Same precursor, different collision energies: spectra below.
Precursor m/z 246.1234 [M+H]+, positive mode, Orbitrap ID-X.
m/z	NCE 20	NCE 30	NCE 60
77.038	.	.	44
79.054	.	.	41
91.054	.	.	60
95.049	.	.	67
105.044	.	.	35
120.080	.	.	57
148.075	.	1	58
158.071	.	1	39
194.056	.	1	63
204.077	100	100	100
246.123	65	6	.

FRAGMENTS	204.077 C10H10N3O2+, 158.071 C9H8N3+
FORMULA	C13H15N3O2
SMILES	CC(C)n1ncc2c(C(=O)O)cc(C3CC3)nc21
